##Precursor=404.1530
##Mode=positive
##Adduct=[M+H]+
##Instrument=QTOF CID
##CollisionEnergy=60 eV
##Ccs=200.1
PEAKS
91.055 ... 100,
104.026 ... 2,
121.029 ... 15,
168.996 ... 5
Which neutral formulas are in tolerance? C21H25NO5S (+0.9 ppm), C12H24F2N5O6P (+6.2 ppm), C27H18FN3 (-6.8 ppm); 124 CHNOPSFCl formulas within 10 ppm. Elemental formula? C21H25NO5S. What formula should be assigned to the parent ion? C21H26NO5S+. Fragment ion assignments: 168.996 C7H5O3S+, 91.055 C7H7+. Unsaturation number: 10. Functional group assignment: carboxylic acid, amide, sulfone, benzene ring. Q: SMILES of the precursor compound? O=S(=O)(c1ccc(C(=O)N(Cc2ccccc2)CC(C)C(=O)O)cc1)C(C)C.
